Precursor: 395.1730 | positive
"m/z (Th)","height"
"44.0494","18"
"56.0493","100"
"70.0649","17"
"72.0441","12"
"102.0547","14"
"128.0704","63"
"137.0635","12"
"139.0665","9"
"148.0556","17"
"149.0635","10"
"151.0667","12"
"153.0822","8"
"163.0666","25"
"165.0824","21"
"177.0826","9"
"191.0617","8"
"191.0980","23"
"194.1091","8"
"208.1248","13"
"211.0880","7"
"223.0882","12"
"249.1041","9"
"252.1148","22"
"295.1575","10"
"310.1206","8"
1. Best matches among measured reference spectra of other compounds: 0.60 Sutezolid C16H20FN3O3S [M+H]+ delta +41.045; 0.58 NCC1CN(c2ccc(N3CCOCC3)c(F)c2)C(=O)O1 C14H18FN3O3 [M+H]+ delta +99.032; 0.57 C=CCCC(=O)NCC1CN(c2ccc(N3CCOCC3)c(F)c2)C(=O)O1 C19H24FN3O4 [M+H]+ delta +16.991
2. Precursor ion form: [M+H]+
3. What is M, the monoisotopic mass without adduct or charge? 394.1652
4. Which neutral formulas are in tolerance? C18H23FN4O5 (+1.2 ppm), C12H29Cl2FN6O3 (-1.3 ppm), C16H31ClF3O3P (+1.5 ppm), C13H27ClN8O2S (-2.3 ppm), C13H23F5N4O4 (+4.5 ppm); 55 CHNOPSFCl formulas within 5 ppm
5. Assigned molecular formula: C18H23FN4O5
6. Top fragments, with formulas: 252.1148 C12H15FN3O2+, 191.0980 C11H12FN2+, 165.0824 C9H10FN2+, 163.0666 C9H8FN2+, 148.0556 C9H7FN+, 128.0704 C6H10NO2+, 56.0493 C3H6N+, 44.0494 C2H6N+
7. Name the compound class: Organoheterocyclic compounds > Diazinanes > Piperazines
8. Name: Eperezolid
9. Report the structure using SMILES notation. OCC(=O)N1CCN(c2ccc(N3CC(CNC(C)=O)OC3=O)cc2F)CC1
10. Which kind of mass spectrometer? Orbitrap ID-X
11. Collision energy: 60% (normalized)
